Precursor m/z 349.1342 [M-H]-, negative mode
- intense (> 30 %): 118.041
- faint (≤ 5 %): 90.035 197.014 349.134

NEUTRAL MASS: 350.1413
CANDIDATE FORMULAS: C16H22N4O3S (+0.6 ppm), C11H25F3N4OS2 (-2.0 ppm), C12H21F2N6O2P (-4.8 ppm); 35 CHNOPSFCl formulas within 5 ppm
FORMULA: C16H22N4O3S
FRAGMENTS: 118.041 C6H4N3-
SMILES: CC1(C)CCCCC1CC(=O)NS(=O)(=O)c1ccc2n[nH]nc2c1
INSTRUMENT: Orbitrap ID-X
COLLISION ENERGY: 45% (normalized)
